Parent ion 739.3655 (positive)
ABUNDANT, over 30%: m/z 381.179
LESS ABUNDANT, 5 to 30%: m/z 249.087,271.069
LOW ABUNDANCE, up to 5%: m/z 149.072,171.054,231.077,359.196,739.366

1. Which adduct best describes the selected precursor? [2M+Na]+
2. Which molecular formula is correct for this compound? C20H26N2O4
3. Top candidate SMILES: O=C1CN(C(=O)CCC(=O)OC2CCCCCCC2)c2ccccc2N1
4. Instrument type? Bruker timsTOF Pro 2
5. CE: stepped 20/40/60 eV
6. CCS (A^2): 270.4
